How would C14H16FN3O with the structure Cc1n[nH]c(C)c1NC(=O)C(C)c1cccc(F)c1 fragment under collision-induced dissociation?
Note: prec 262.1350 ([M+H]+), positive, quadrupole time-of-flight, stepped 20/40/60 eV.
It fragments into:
77.0394 | 16;
95.0611 | 15;
103.0548 | 37;
112.0873 | 5;
123.0610 | 40;
138.0668 | 4;
262.1363 | 100
Ion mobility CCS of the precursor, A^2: 166.3
